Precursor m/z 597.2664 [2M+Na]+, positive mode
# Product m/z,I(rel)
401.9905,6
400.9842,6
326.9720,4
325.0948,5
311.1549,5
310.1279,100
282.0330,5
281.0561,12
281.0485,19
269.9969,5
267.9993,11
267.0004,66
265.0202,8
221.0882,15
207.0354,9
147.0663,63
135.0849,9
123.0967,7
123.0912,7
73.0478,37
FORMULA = C14H17N5O2
FRAGMENTS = 310.1279 C14H17N5NaO2+, 123.0912 C7H11N2+
SMILES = CCn1cc(C#N)c(=O)n(Cc2ccn(C(C)C)n2)c1=O
INSTRUMENT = Bruker timsTOF Pro 2
COLLISION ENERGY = 60 eV
CCS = 230.2
